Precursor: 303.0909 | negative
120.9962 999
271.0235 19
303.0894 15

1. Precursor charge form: [M-H]-
2. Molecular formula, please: C13H20O6S
3. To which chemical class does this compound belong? Fatty acids and conjugates
4. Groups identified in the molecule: carboxylic acid; lactone; ketone; alcohol; thioether
5. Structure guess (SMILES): CC1CCC(=O)CC(SCC(O)C(=O)O)CCC(=O)O1
6. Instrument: Orbitrap ID-X
7. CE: NCE 15
